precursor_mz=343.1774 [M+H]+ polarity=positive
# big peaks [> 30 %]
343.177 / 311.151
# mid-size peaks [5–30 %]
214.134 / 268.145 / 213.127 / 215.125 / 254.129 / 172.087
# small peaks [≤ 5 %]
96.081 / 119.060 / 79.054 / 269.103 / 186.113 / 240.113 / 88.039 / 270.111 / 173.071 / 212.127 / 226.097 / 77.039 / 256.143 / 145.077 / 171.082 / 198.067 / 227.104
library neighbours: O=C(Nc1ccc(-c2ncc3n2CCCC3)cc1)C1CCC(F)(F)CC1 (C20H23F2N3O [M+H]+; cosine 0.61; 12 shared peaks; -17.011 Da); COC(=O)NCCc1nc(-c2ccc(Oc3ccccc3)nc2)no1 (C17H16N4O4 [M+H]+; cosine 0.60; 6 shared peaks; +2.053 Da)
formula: C18H22N4O3
fragments: 311.151 C17H19N4O2+; 268.145 C16H18N3O+; 214.134 C13H16N3+
groups: amide, methoxy, carbamate, benzene ring, imidazole
smiles: COC(=O)NCCC(=O)Nc1ccc(-c2ncc3n2CCCC3)cc1
instrument: Bruker timsTOF Pro 2
collision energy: 20/40/60 eV combined
ccs: 189.8
